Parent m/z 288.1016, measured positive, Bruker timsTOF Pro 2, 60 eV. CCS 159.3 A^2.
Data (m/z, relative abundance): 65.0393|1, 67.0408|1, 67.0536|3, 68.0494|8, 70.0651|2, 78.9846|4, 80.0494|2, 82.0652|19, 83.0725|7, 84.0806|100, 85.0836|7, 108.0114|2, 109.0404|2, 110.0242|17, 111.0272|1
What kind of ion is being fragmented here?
[M+H]+
Based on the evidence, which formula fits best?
C11H17N3O4S
Identify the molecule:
N-(1-methanesulfonylpiperidin-3-yl)-5-methyl-1,2-oxazole-3-carboxamide
Structure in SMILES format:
Cc1cc(C(=O)NC2CCCN(S(C)(=O)=O)C2)no1
